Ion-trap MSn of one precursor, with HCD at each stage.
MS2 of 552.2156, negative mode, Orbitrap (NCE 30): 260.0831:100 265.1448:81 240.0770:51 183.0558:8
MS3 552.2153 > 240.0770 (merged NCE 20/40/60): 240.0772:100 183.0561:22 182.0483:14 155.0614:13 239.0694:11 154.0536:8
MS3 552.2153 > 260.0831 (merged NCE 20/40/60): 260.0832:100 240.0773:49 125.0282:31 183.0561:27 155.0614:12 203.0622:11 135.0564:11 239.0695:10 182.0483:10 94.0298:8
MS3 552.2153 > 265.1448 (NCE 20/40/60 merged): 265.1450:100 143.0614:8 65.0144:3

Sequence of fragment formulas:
C30H27FN7O3- -(C17H17FN4O)-> C13H10N3O2-
C30H27FN7O3- -(C14H17FN4O2)-> C16H10N3O-
C30H27FN7O3- -(C14H10FN3O3)-> C16H17N4-
adduct	[M-H]-
formula	C30H28FN7O3
smiles	CNC(=O)c1cc(Oc2ccc(NC(=O)Nc3cc(C(C)(C)C)nn3-c3ccc4ncccc4c3)c(F)c2)ccn1
name	Rebastinib
